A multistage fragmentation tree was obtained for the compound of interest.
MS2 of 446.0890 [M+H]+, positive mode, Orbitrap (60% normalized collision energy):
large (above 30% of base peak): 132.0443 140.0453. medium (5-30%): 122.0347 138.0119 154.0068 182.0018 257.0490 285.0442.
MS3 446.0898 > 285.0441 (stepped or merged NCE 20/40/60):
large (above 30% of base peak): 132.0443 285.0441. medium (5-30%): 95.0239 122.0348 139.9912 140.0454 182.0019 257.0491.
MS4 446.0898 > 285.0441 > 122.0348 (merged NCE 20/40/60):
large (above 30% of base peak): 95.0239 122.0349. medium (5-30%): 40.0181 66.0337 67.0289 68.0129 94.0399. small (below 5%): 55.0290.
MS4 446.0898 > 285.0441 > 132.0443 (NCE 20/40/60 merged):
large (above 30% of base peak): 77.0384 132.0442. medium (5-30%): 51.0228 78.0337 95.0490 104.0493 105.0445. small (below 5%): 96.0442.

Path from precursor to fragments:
C20H15F3N5O2S+ -(C7H6F3N)-> C13H9N4O2S+ -(C5H3N3OS)-> C8H6NO+
formula	C20H14F3N5O2S
smiles	c1(=O)c2cn[nH]c2nc(SCC(=O)Nc2cccc(C(F)(F)F)c2)n1-c1ccccc1
